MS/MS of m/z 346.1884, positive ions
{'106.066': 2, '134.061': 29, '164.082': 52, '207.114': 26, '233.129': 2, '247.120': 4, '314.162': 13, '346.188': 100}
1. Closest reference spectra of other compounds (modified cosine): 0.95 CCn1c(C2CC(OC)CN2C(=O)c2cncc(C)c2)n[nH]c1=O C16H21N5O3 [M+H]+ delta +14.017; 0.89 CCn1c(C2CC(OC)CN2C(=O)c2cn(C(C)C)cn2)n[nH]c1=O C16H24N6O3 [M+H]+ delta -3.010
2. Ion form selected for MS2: [M+H]+
3. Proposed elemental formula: C17H23N5O3
4. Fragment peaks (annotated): 314.162 C16H20N5O2+; 207.114 C11H15N2O2+; 164.082 C8H10N3O+; 134.061 C8H8NO+
5. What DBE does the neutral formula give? 9
6. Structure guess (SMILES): CCc1cncc(C(=O)N2CC(OC)CC2c2n[nH]c(=O)n2CC)c1
7. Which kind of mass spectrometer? Bruker timsTOF Pro 2
8. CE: 20 eV
9. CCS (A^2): 181.4
